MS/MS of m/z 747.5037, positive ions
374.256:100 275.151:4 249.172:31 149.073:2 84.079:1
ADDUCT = [2M+H]+
FORMULA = C20H31N5O2
FRAGMENTS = 374.256 C20H32N5O2+, 275.151 C14H19N4O2+, 249.172 C13H21N4O+
GROUPS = amide; urea; piperidine; pyrazole
SMILES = C1CC(NC(=O)NC2CCCCC2)CCN1C(=O)C1CCc2cn[nH]c2C1
INSTRUMENT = Bruker timsTOF Pro 2
COLLISION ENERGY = 40 eV
CCS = 285.0
